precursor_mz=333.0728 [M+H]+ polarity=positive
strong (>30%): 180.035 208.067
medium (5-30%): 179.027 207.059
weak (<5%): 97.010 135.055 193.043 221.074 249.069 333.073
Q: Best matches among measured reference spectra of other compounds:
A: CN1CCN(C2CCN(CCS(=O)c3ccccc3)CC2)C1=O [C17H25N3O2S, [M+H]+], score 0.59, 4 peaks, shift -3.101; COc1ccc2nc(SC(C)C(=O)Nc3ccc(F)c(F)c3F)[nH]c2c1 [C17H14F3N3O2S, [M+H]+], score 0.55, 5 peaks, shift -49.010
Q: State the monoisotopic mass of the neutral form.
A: 332.0653
Q: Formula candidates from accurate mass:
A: C16H16N2O2S2 (+0.6 ppm), C15H16Cl2F2N2 (-1.0 ppm), C9H19ClFN4O2PS (+4.9 ppm); 50 CHNOPSFCl formulas within 5 ppm
Q: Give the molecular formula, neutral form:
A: C16H16N2O2S2
Q: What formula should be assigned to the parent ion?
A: C16H17N2O2S2+
Q: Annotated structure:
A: CCOc1ccc2c(c1)nc(SCC(=O)c1cccs1)n2C
Q: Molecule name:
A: 2-[(5-ethoxy-1-methyl-1H-benzimidazol-2-yl)sulfanyl]-1-(2-thienyl)ethanone
Q: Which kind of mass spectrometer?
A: Orbitrap ID-X
Q: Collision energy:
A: NCE 45%
